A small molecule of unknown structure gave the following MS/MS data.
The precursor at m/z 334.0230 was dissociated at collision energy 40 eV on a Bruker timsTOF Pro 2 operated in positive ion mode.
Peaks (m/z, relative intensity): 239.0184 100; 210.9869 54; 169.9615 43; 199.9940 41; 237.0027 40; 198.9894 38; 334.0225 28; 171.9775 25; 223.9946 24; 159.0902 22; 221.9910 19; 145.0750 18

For [M+H]+ the neutral molecule weighs 334.0230 - 1.0073 = 333.0157.
The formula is C11H16BrN3O2S (+3.2 ppm, RDBE 5).
Fragment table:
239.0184 C10H12BrN2+, loss of CH5NO2S
237.0027 C10H10BrN2+, loss of CH7NO2S
223.9946 C9H9BrN2+, loss of C2H8NO2S
221.9910 C10H9BrN+, loss of CH8N2O2S
210.9869 C8H8BrN2+, loss of C3H9NO2S
169.9615 C6H5BrN+, loss of C5H12N2O2S
159.0902 C10H11N2+, loss of CH6BrNO2S
145.0750 C9H9N2+, loss of C2H8BrNO2S
Solution: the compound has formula C11H16BrN3O2S and SMILES Cc1nc(N2CCC(NS(C)(=O)=O)C2)ccc1Br.
FYI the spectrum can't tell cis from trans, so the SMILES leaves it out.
